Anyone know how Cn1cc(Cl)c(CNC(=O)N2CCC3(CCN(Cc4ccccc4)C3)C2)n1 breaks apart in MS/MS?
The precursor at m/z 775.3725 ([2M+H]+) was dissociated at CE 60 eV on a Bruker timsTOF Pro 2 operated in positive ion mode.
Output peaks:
No.	ProductMz	relative abundance	Annotation
1	243.150	1.00	C15H19N2O+
2	388.190	0.50	C20H27ClN5O+
3	217.171	0.46
4	129.022	0.24	C5H6ClN2+
5	258.161	0.13	C15H20N3O+
6	91.055	0.12	C7H7+
7	125.110	0.04	C7H13N2+
8	188.145	0.04	C13H18N+
9	296.127	0.03	C13H19ClN5O+
10	215.158	0.03
11	200.146	0.03	C14H18N+
12	120.080	0.02	C8H10N+
CCS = 265.9
